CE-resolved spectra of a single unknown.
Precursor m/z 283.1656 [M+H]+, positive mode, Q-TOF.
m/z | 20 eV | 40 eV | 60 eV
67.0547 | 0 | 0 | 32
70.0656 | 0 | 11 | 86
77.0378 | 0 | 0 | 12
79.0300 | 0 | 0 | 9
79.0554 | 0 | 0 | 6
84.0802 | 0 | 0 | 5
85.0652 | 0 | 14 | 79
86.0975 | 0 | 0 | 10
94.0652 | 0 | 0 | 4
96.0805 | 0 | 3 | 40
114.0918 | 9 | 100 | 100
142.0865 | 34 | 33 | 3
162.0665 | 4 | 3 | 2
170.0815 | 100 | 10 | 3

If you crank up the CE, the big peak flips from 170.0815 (C8H12NO3+) to 114.0918 (C6H12NO+).
Q: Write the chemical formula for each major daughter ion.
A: 170.0815 C8H12NO3+; 142.0865 C7H12NO2+; 114.0918 C6H12NO+; 96.0805 C6H10N+; 85.0652 C5H9O+; 77.0378 C6H5+; 70.0656 C4H8N+; 67.0547 C5H7+
Q: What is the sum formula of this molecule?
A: C14H22N2O4
Q: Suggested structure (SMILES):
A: O=C(CN1CCCCC(O)C1=O)N1CC2(CCOC2)C1
Q: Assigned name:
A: 3-hydroxy-1-(2-{6-oxa-2-azaspiro[3.4]octan-2-yl}-2-oxoethyl)azepan-2-one
